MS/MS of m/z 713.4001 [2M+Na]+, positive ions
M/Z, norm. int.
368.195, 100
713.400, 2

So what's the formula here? C19H27N3O3. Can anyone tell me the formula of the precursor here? C38H54N6NaO6+. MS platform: Bruker timsTOF Pro 2. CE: 20 eV. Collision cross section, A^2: 258.9.
